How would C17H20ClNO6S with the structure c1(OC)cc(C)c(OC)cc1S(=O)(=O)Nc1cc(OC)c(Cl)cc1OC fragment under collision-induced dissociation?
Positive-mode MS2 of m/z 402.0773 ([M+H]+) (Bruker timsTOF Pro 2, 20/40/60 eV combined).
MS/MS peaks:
108.044 7
123.068 14
128.998 3
137.060 35
144.021 10
152.084 52
172.016 98
186.032 3
187.040 100
CCS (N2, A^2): 186.8
